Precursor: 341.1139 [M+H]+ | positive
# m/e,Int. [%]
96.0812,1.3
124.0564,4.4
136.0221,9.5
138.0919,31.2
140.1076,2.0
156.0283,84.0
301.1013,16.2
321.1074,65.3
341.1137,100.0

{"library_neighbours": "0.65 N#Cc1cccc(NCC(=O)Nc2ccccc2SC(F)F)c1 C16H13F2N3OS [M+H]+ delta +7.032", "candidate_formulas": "C16H18F2N2O2S (+2.7 ppm), C12H17N6O4P (+5.1 ppm), C21H18F2S (-9.1 ppm); 87 CHNOPSFCl formulas within 10 ppm", "formula": "C16H18F2N2O2S", "smiles": "CCC(C(=O)Nc1ccc(SC(F)F)cc1)c1c(C)noc1C", "instrument": "Bruker timsTOF Pro 2", "collision_energy": "20 eV", "ccs": "179.8"}
